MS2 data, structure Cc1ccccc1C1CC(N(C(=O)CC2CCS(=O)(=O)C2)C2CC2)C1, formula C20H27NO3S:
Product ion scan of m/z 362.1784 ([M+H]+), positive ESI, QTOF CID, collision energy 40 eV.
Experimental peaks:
Abundant | 145.102 [C11H13+]
Less abundant | 202.160 [C14H20N+] 161.028 [C6H9O3S+] 143.086 [C11H11+] 133.033 [C5H9O2S+] 130.079 [C10H10+] 129.071 [C10H9+] 117.071 [C9H9+] 105.071 [C8H9+] 91.055 [C7H7+]
Low abundance | 128.063 [C10H8+] 115.055 [C9H7+]
